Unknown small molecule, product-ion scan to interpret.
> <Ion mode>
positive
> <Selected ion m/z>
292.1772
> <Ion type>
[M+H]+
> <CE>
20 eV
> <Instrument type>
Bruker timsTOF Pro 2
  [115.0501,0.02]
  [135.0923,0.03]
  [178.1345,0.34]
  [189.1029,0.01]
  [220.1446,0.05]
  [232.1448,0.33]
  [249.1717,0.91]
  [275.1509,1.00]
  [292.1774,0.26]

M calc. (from [M+H]+): 292.1772 - 1.0073 = 291.1699 Da
Filtering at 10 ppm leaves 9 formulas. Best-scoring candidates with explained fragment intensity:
C14H21N5O2 +1.4 ppm, 100%
C14H29NOS2 +3.0 ppm, 37%
C12H26N3O3P -4.3 ppm, 2%
C12H20F3N5 +9.8 ppm, 14%
A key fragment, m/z 232.1448, matches C13H18N3O+ derived from C14H21N5O2 and has no counterpart in C14H29NOS2.
Consensus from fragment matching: C14H21N5O2 (+1.4 ppm error, RDBE 7).
Subformula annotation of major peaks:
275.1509 C14H19N4O2+, loss of ammonia (H3N)
249.1717 C13H21N4O+, loss of isocyanic acid (CHNO)
232.1448 C13H18N3O+, loss of CH4N2O
220.1446 C12H18N3O+, loss of C2H4N2O
178.1345 C10H16N3+, loss of C4H6N2O2
Interpreted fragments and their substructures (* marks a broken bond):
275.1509 *C(=O)NCCC(=O)N1CCN(Cc2ccccn2)CC1
249.1717 *NCCC(=O)N1CCN(Cc2ccccn2)CC1
232.1448 *CCC(=O)N1CCN(Cc2ccccn2)CC1
220.1446 *CC(=O)N1CCN(Cc2ccccn2)CC1
Candidate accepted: NC(=O)NCCC(=O)N1CCN(Cc2ccccn2)CC1, C14H21N5O2.
